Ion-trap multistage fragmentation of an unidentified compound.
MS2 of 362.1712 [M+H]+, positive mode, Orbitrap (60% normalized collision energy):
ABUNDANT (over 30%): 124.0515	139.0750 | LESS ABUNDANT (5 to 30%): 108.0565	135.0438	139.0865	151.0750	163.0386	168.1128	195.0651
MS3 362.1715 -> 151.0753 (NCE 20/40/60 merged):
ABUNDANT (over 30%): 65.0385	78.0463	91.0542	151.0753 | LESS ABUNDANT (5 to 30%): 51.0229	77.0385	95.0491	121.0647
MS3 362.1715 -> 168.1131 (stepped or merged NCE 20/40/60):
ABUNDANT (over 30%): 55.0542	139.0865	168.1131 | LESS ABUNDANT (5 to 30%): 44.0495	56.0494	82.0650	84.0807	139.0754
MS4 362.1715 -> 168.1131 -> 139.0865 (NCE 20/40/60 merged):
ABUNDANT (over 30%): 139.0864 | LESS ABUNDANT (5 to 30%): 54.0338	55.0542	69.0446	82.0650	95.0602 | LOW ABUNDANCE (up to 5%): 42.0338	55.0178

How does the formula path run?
C18H24N3O5+ -(C9H13N3O3)-> C9H11O2+
C18H24N3O5+ -(C10H10O4)-> C8H14N3O+ -(CH3N)-> C7H11N2O+
1. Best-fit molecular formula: C18H23N3O5
2. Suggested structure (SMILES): c1(C(C(=O)O)N2CCCC(c3nc(C)no3)C2)cc(OC)cc(OC)c1
3. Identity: 2-(3,5-dimethoxyphenyl)-2-[3-(3-methyl-1,2,4-oxadiazol-5-yl)piperidin-1-yl]acetic acid
